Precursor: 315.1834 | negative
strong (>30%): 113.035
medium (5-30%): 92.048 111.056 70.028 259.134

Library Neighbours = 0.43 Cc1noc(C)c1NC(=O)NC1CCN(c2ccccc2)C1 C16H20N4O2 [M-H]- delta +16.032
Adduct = [M-H]-
Formula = C17H24N4O2
Smiles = Cc1noc(C)c1NC(=O)NCC(Nc1ccccc1)C(C)C
Instrument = Bruker timsTOF Pro 2
Collision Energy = 40 eV
Ccs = 180.8
